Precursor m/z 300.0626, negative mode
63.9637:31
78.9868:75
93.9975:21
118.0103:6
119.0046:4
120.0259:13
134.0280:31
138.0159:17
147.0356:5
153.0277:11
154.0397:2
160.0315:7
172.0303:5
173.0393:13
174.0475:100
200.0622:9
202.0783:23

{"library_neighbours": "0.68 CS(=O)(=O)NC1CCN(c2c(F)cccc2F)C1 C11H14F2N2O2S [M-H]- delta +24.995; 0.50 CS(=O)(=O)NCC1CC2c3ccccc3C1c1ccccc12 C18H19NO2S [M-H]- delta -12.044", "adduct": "[M-H]-", "candidate_formulas": "C12H13F2N3O2S (+0.7 ppm), C8H17Cl2N5O3 (-3.2 ppm), C7H8F5N7O (-3.9 ppm), C12H16NO6P (-5.5 ppm), C12H8FN7O2 (-8.2 ppm); 48 CHNOPSFCl formulas within 10 ppm", "formula": "C12H13F2N3O2S", "precursor_ion": "C12H12F2N3O2S-", "fragments": "202.0783 C11H9FN3-; 174.0475 C9H5FN3-; 138.0159 C7H2F2N-; 134.0280 C4H8NO2S-; 120.0259 C7H3FN-; 93.9975 CH4NO2S-; 78.9868 CH3O2S-; 63.9637 O2S-", "smiles": "CS(=O)(=O)NC1CCN(c2c(F)cc(C#N)cc2F)C1", "instrument": "Bruker timsTOF Pro 2", "collision_energy": "40 eV", "ccs": "167.2"}
